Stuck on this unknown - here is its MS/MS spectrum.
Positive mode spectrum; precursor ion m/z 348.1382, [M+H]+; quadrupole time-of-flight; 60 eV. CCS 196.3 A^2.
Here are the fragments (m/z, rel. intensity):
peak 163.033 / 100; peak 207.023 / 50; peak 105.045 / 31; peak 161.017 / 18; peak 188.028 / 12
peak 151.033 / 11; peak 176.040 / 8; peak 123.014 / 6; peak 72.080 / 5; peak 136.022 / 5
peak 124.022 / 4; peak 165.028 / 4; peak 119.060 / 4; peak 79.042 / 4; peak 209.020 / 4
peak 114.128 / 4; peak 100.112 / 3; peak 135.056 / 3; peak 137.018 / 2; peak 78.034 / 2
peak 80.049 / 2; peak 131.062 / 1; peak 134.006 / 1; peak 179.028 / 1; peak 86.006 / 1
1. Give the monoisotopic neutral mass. 347.1304
2. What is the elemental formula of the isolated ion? C17H22N3O3S+
3. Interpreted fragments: 176.040 C9H8N2S+, 163.033 C8H7N2S+, 161.017 C8H5N2S+
4. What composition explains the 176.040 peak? C9H8N2S+
5. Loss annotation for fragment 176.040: C8H14NO3
6. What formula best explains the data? C17H21N3O3S
7. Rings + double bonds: 9
8. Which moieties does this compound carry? ester, amide, pyridine, thiazole
9. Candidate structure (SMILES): CC(C)N(C(=O)COC(=O)c1cnc(-c2ccncc2)s1)C(C)C
